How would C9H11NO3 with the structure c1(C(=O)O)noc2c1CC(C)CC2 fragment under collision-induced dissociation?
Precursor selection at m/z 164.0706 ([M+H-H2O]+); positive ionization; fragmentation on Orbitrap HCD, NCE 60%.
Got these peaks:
41.038	31	C3H5+
42.034	35
56.049	100
65.038	67
66.046	16
67.054	38	C5H7+
79.054	27
92.049	16	C6H6N+
93.057	55	C6H7N+
95.049	31
106.065	18	C7H8N+
107.073	29	C7H9N+
108.080	22	C7H10N+
136.076	16	C8H10NO+
